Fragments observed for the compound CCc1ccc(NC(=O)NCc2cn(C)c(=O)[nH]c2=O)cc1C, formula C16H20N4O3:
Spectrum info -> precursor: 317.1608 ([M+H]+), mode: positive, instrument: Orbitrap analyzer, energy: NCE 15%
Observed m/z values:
> 30 %: 139.0501 [C6H7N2O2+] 156.0766 [C6H10N3O2+] | 5–30 %: 136.1120 [C9H14N+] 300.1342 [C16H18N3O3+] | ≤ 5 %: 317.1598 [C16H21N4O3+]
